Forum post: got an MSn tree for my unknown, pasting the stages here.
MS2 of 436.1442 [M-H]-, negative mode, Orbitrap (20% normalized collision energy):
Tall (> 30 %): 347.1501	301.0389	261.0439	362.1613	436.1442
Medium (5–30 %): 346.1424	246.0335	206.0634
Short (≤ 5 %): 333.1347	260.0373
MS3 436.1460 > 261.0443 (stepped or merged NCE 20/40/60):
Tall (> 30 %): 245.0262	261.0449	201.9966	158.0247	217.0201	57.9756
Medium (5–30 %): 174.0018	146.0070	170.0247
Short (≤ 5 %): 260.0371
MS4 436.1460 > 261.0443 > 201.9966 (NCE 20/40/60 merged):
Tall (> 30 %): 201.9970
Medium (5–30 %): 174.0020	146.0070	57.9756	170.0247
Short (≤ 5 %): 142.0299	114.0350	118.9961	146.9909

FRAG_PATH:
C22H22N5O3S- -(C11H13NO)-> C11H9N4O2S-
Which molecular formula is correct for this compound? C22H23N5O3S
Which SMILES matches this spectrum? COc1cccc2cc(-c3nnc(SCC(=O)Nc4ccccc4C(C)C)n3N)oc12
